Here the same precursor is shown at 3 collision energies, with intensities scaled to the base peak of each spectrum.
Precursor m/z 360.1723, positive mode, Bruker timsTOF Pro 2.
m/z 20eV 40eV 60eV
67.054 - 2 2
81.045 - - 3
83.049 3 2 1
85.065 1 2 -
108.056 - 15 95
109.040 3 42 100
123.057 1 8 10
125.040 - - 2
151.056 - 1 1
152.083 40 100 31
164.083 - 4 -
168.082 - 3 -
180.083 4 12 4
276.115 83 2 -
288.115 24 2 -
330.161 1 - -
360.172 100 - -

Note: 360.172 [C19H23FN3O3+] is the top peak at low CE, replaced by 109.040 [C5H5N2O+] once the energy is high.
{"adduct": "[M+H]+", "formula": "C19H22FN3O3", "smiles": "Cc1cn(C2CCOCC2)nc1C(=O)N1CCOc2ccc(F)cc2C1"}
